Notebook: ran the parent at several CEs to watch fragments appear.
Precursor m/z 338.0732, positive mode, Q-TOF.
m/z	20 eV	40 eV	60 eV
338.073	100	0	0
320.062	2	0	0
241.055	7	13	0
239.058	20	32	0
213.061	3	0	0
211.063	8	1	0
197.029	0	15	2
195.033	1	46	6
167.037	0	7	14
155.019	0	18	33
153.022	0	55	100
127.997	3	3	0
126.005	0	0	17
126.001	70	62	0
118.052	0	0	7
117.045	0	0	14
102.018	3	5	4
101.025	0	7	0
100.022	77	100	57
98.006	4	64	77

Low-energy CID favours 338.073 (C15H17ClN3O2S+), whereas high-energy CID favours 153.022 (C7H6ClN2+).
Adduct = [M+H]+
Fragments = 239.058 C11H12ClN2O2+, 195.033 C9H8ClN2O+, 167.037 C8H8ClN2+, 153.022 C7H6ClN2+, 126.001 C5H4NOS+, 117.045 C7H5N2+, 100.022 C4H6NS+, 98.006 C4H4NS+
Formula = C15H16ClN3O2S
Smiles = Cc1ncc(C(=O)Nc2cccc(Cl)c2N2CCOCC2)s1
Name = N-[3-chloro-2-(morpholin-4-yl)phenyl]-2-methyl-1,3-thiazole-5-carboxamide
